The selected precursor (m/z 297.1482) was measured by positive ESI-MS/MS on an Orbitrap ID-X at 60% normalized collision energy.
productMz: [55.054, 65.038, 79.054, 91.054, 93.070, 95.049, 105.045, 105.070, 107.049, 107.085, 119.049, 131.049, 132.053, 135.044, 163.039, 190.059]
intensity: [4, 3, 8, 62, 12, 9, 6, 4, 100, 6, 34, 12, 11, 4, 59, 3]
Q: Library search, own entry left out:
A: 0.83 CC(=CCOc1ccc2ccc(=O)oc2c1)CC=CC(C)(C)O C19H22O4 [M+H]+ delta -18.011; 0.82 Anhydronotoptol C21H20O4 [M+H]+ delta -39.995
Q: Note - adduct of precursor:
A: [M+H-H2O]+
Q: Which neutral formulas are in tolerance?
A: C19H22O4 (-1.0 ppm), C12H19FN6O3 (+3.9 ppm), C16H23FO5 (-4.7 ppm); 20 CHNOPSFCl formulas within 5 ppm
Q: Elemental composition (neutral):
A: C19H22O4
Q: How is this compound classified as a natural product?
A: Shikimates and Phenylpropanoids > Coumarins
Q: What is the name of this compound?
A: Anisocoumarin h
Q: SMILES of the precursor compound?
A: CC(C)=CC(O)CC(C)=CCOc1ccc2ccc(=O)oc2c1
Q: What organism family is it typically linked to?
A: Rutaceae
